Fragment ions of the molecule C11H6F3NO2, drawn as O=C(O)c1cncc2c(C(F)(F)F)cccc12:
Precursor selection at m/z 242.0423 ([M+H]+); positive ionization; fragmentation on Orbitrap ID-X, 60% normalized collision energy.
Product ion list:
- 102.0464	6
- 128.0494	4
- 129.0573	12
- 148.0558	5
- 151.0354	68
- 158.0401	18
- 169.0462	3
- 171.0418	14
- 174.0353	8
- 176.0308	11
- 178.0465	30
- 194.0413	10
- 196.0369	48
- 198.0526	80
- 214.0476	100
- 242.0426	13
